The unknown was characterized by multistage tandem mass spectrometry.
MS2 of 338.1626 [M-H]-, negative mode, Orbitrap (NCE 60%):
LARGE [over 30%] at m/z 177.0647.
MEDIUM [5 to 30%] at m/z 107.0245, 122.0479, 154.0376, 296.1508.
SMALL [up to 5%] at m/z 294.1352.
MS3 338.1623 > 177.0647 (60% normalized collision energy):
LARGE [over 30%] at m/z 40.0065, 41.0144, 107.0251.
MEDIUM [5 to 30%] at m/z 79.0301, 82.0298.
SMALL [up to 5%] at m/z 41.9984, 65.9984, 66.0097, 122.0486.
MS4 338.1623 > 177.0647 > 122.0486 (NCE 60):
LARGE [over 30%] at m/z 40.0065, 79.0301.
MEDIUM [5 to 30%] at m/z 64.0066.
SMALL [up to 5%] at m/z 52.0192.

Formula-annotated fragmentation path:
C18H20N5O2- -(C11H13O)-> C7H7N5O- -(CHN3)-> C6H6N2O-
1. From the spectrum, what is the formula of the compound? C18H21N5O2
2. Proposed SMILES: Cc1c(C)nc2nc(N(Cc3ccc(CC)cc3)C(C)=O)[nH]n2c1=O
3. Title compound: N-{5,6-DIMETHYL-7-OXO-4H,7H-[1,2,4]TRIAZOLO[1,5-A]PYRIMIDIN-2-YL}-N-[(4-ETHYLPHENYL)METHYL]ACETAMIDE
